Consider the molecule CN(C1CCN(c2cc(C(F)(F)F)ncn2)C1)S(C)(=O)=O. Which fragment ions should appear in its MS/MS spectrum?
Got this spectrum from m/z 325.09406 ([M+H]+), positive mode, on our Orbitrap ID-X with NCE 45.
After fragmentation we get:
70.06488/1000 176.04241/70 176.05576/119 177.05070/396 203.06634/147 216.07428/538 231.08519/80 325.09377/355
